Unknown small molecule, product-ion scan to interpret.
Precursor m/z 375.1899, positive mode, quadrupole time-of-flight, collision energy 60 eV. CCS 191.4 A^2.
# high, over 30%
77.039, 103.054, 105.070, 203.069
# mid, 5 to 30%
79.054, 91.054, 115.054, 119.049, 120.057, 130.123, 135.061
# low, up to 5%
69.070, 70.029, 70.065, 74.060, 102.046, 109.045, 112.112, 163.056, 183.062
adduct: [M+H]+
precursor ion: C18H26F3N2O3+
formula: C18H25F3N2O3
rdbe: 6
smiles: CCC1(C)CN(C(=O)NC(C)c2ccc(OCC(F)(F)F)cc2)CCO1
